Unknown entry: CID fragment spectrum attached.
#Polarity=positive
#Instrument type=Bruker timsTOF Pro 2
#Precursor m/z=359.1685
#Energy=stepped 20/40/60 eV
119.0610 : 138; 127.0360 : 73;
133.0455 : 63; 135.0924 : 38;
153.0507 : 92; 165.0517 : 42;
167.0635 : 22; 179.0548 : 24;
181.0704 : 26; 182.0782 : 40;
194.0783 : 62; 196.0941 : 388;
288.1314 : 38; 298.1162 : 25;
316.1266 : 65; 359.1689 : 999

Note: [M+H]+ assumed; M = 359.1685 - 1.0073 = 358.1612 Da.
Mass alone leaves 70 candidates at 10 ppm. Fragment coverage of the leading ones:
C14H18N10O2 -0.5 ppm, 83%
C14H26N6OS2 +0.8 ppm, 84%
C19H20F2N4O +2.0 ppm, 90%
C13H22N6O6 +3.2 ppm, 86%
Going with C19H20F2N4O here - most fragments fit it, +2.0 ppm off, RDBE 11.
Subformula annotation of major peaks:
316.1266 C17H16F2N3O+, loss of C2H5N
196.0941 C11H12F2N+, loss of C8H9N3O
194.0783 C11H10F2N+, loss of C8H11N3O
182.0782 C10H10F2N+, loss of C9H11N3O
165.0517 C10H7F2+, loss of C9H14N4O
153.0507 C9H7F2+, loss of C10H14N4O
127.0360 C7H5F2+, loss of C12H16N4O
Which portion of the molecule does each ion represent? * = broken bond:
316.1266 *CC(NC(=O)c1ccnc(C2CC2)n1)C(*)c1ccc(F)c(F)c1
196.0941 *C1CCN(C)C1c1ccc(F)c(F)c1
194.0783 *C1CCN(C)C1c1ccc(F)c(F)c1
127.0360 *C(*)c1ccc(F)c(F)c1
Assigned: 2-cyclopropyl-N-[2-(3,4-difluorophenyl)-1-methylpyrrolidin-3-yl]pyrimidine-4-carboxamide / C19H20F2N4O / c1(F)cc(C2C(NC(=O)c3ccnc(C4CC4)n3)CCN2C)ccc1F
